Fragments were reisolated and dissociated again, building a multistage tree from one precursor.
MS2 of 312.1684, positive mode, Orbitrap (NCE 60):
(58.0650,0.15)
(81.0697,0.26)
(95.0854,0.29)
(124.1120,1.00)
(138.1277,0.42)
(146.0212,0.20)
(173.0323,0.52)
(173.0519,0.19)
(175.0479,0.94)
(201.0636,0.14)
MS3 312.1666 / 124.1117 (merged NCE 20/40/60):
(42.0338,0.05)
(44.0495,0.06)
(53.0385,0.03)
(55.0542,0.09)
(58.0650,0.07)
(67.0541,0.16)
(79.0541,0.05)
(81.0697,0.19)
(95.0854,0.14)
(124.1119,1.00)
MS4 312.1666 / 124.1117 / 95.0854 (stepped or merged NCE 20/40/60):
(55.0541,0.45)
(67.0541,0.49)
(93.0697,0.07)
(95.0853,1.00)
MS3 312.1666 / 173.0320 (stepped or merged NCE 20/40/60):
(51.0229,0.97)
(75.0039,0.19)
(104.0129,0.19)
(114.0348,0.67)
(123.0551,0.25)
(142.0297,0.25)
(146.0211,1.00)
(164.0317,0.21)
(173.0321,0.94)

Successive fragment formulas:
C16H21F3N3+, minus C8H7F3N2 gives C8H14N+, minus CH3N gives C7H11+
C16H21F3N3+, minus C9H17N gives C7H4F3N2+
ADDUCT: [M+H]+
FORMULA: C16H20F3N3
SMILES: C1CC2CN(C3CN(c4ccnc(C(F)(F)F)c4)C3)CC2C1
NAME: 4-(3-{octahydrocyclopenta[c]pyrrol-2-yl}azetidin-1-yl)-2-(trifluoromethyl)pyridine
